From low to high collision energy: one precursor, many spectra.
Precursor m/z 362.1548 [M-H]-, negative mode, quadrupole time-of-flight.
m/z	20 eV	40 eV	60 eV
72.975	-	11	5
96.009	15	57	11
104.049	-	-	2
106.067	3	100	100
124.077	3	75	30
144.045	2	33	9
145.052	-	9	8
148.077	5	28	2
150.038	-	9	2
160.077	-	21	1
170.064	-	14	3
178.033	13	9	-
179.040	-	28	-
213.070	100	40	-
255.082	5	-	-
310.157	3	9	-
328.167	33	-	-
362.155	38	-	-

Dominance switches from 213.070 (C9H13N2O2S-) to 106.067 (C7H8N-) across the collision energy range.
Can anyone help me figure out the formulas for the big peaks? 213.070 C9H13N2O2S-; 179.040 C9H9NOS-; 178.033 C9H8NOS-; 170.064 C8H12NOS-; 148.077 C9H10NO-; 124.077 C7H10NO-; 106.067 C7H8N-; 72.975 C2HOS-. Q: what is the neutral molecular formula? C18H25N3O3S. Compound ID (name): 3-[2-({[(4-methylphenyl)carbamoyl]methyl}sulfanyl)acetamido]cyclohexane-1-carboxamide. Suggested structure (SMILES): Cc1ccc(NC(=O)CSCC(=O)NC2CCCC(C(N)=O)C2)cc1.
